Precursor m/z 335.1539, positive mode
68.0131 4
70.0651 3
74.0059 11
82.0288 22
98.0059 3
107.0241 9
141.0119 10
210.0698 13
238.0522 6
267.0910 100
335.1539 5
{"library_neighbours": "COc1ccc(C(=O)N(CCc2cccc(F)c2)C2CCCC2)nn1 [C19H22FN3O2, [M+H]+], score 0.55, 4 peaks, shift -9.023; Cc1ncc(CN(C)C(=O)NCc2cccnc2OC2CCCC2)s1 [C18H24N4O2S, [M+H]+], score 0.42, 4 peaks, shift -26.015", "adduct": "[M+H]+", "formula": "C16H22N4O2S", "groups": "thioether; pyrimidine", "smiles": "CCCc1nc(SC2CCCC2)c2c(=O)n(C)c(=O)n(C)c2n1", "instrument": "Orbitrap ID-X, MSn scans merged into one pseudo-MS2", "collision_energy": "NCE 20/30/40/60 merged"}
